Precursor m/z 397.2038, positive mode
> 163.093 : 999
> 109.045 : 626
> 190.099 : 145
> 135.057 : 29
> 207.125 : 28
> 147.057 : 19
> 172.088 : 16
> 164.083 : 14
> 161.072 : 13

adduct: [M+H]+
formula: C22H25FN4O2
precursor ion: C22H26FN4O2+
diagnostic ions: 109.045 = fluorobenzyl
smiles: NC(=O)c1cccnc1N1CCN(C(=O)C2(c3ccc(F)cc3)CCCC2)CC1
name: 2-{4-[1-(4-fluorophenyl)cyclopentanecarbonyl]piperazin-1-yl}pyridine-3-carboxamide
instrument: Bruker timsTOF Pro 2
collision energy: 40 eV
ccs: 193.1
